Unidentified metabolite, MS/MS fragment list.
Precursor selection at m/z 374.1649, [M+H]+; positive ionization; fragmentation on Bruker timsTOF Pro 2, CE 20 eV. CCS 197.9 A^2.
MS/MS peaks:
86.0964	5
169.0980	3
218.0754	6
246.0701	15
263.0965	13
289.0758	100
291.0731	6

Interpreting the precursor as [M+H]+ gives M = 374.1649 - 1.0073, i.e. 373.1576 Da.
Accurate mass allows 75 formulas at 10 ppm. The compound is C18H23N5O2S (+1.0 ppm, 10 rings plus double bonds).
MS2 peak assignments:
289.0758 C13H13N4O2S+, loss of C5H11N
263.0965 C12H15N4OS+, loss of C6H9NO
246.0701 C12H12N3OS+, loss of C6H12N2O
218.0754 C11H12N3S+, loss of C7H12N2O2
169.0980 C8H13N2O2+, loss of C10H11N3S
86.0964 C5H12N+, loss of C13H12N4O2S
Product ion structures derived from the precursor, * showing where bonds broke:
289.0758 *C(=O)NC(=O)CSc1nnc(-c2ccc(CC)cc2)[nH]1
263.0965 *NC(=O)CSc1nnc(-c2ccc(CC)cc2)[nH]1
246.0701 *C(=O)CSc1nnc(-c2ccc(CC)cc2)[nH]1
218.0754 *CSc1nnc(-c2ccc(CC)cc2)[nH]1
These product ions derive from CCc1ccc(-c2nnc(SCC(=O)NC(=O)NC3CCCC3)[nH]2)cc1, molecular formula C18H23N5O2S.
